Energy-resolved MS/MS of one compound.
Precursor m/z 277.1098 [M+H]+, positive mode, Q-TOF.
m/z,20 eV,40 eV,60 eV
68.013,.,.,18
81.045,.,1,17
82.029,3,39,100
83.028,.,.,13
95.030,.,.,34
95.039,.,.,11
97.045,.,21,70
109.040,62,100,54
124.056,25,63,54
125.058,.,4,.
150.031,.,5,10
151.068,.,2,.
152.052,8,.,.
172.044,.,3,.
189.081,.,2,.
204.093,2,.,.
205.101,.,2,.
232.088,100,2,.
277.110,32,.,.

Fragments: 232.088 C12H11FN3O+; 124.056 C7H7FN+; 109.040 C5H5N2O+; 97.045 C6H6F+; 95.030 C6H4F+; 81.045 C4H5N2+
Formula: C13H13FN4O2
Smiles: Cn1cc(C(=O)NC(C(N)=O)c2ccc(F)cc2)cn1
